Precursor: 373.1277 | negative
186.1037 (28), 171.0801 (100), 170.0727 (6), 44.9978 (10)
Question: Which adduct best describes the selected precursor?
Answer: [M-H]-
Question: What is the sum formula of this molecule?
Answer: C19H17F3N4O
Question: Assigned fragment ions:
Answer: 186.1037 C11H12N3-, 171.0801 C10H9N3-, 170.0727 C10H8N3-
Question: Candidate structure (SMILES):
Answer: Cc1nn(C)c(NC(=O)NCc2cc(F)c(F)c(F)c2)c1-c1ccccc1
Question: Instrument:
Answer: Orbitrap ID-X
Question: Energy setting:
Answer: NCE 60
